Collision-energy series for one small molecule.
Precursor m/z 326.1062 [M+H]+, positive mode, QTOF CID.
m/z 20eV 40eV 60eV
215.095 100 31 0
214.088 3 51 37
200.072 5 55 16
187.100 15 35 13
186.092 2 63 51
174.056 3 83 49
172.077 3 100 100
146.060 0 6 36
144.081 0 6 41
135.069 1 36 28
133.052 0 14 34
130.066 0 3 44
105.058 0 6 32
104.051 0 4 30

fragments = 214.088 C13H12NO2+, 200.072 C12H10NO2+, 187.100 C12H13NO+, 186.092 C12H12NO+, 174.056 C10H8NO2+, 172.077 C11H10NO+, 146.060 C9H8NO+, 135.069 C8H9NO+
formula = C15H19NO5S
smiles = COC(C(=O)N1CCOc2ccc(S(C)(=O)=O)cc21)C1CC1
